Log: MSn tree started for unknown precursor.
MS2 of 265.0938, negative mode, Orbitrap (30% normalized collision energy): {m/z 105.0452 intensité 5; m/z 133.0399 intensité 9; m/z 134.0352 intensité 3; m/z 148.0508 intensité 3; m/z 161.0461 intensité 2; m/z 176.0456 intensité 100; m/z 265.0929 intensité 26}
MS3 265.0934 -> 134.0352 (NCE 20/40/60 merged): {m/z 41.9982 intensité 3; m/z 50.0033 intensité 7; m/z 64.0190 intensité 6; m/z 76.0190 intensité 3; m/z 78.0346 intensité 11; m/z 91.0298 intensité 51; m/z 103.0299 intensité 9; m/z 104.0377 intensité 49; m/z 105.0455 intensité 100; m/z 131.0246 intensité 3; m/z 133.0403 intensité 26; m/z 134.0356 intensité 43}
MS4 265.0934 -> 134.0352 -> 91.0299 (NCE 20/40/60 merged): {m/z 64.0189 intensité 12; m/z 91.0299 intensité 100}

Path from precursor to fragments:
C11H13N4O4- -(C5H9NO3)-> C6H4N3O- -(CHNO)-> C5H3N2-
1. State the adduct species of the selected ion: [M-H]-
2. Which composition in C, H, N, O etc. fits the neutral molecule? C11H14N4O4
3. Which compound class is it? Organoheterocyclic compounds > Pyrrolopyrimidines
4. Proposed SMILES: O=c1nc[nH]c2c(C3NC(CO)C(O)C3O)c[nH]c12
5. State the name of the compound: Forodesine
